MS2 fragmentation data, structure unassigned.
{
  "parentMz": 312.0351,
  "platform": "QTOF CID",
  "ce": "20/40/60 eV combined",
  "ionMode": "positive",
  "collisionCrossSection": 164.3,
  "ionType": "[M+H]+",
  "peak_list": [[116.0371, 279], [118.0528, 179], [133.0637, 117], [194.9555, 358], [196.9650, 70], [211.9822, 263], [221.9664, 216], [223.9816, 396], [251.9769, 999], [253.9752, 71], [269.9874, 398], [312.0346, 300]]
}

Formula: C12H14BrN3O2
Smiles: C(=O)(COC(C)C)Nc1cc(Br)c2cc[nH]c2n1
